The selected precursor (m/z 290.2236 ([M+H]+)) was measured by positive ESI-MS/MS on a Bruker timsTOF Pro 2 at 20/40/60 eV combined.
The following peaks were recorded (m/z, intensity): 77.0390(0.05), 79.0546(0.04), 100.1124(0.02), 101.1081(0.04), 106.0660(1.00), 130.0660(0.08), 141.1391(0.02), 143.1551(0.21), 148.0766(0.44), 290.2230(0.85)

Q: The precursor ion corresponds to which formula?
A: C17H28N3O+
Q: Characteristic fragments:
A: 77.0390 = phenyl
Q: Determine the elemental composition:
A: C17H27N3O
Q: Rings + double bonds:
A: 6
Q: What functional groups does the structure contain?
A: amide, tertiary amine, benzene ring
Q: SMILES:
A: CC(=O)Nc1ccccc1CN1CCCN(C(C)C)CC1
